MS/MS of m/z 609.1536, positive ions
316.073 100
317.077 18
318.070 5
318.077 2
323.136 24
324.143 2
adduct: [2M+Na]+
neutral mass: 293.0834
formula: C13H15N3O3S
rdbe: 8
instrument: Bruker timsTOF Pro 2
collision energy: 20 eV
ccs: 247.5
